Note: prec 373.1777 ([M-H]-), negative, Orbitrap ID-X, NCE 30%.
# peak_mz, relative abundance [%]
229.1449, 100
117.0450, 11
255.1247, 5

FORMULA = C21H22N6O
CLASS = Benzenoids > Benzene and substituted derivatives > N-phenylureas
NAME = Glasdegib
SMILES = CN1CCC(NC(=O)Nc2ccc(C#N)cc2)CC1c1nc2ccccc2[nH]1
